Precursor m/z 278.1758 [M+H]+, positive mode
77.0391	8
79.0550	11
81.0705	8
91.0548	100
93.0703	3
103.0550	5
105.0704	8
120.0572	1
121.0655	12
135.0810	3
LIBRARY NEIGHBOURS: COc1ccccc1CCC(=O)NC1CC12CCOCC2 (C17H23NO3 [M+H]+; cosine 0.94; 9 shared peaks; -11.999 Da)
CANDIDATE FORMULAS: C9H23N7OS (+0.2 ppm), C16H23NO3 (+2.6 ppm), C14H25F2NS (+3.4 ppm), C10H24N5O2P (+6.4 ppm); 9 CHNOPSFCl formulas within 10 ppm
FORMULA: C16H23NO3
FRAGMENTS: 121.0655 C8H9O+, 91.0548 C7H7+, 79.0550 C6H7+
GROUPS: amide, alcohol, methoxy, benzene ring
SMILES: COc1ccccc1CCC(=O)NC1CCC(O)CC1
INSTRUMENT: Bruker timsTOF Pro 2
COLLISION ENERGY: 60 eV
CCS: 170.0
